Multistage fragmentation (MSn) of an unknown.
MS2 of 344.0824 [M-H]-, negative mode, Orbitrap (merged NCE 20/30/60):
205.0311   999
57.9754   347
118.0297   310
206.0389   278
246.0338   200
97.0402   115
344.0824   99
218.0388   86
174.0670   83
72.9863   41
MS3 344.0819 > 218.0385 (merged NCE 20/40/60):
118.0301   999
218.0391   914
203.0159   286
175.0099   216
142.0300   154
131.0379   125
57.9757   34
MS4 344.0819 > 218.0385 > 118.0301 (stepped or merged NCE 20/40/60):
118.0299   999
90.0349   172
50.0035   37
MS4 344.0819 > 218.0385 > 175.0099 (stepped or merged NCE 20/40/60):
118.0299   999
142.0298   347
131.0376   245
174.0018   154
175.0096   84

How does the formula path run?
C15H14N5O3S- -(C5H6N2O2)-> C10H8N3OS- -(CH3N2)-> C9H5NOS-
Which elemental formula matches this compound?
C15H15N5O3S
Proposed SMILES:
Cc1cc(NC(=O)CSc2nnc(-c3ccc(O)cc3)n2C)no1
